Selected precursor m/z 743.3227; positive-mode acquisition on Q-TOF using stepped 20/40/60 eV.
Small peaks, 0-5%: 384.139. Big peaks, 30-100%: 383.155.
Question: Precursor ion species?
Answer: [2M+Na]+
Question: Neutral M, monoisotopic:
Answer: 360.1661
Question: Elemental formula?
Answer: C17H23F3N2O3
